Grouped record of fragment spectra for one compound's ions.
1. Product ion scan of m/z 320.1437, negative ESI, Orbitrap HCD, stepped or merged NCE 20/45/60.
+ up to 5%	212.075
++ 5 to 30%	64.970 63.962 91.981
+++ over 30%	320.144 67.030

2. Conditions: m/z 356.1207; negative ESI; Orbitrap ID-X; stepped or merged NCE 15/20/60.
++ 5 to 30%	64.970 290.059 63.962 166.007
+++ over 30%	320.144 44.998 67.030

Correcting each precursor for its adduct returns 321.1510 from 320.1437 as [M-H]-, 321.1513 from 356.1207 as [M+Cl]-.
{"formula": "C16H23N3O2S", "fragments": "from the [M+Cl]- precursor, 320.144 C16H22N3O2S-, 67.030 C3H3N2-, 64.970 HO2S-, 63.962 O2S-", "name": "N-(3-Imidazol-1-yl-propyl)-2,3,5,6-tetramethyl-benzenesulfonamide", "smiles": "c1(C)cc(C)c(C)c(S(=O)(=O)NCCCn2ccnc2)c1C"}
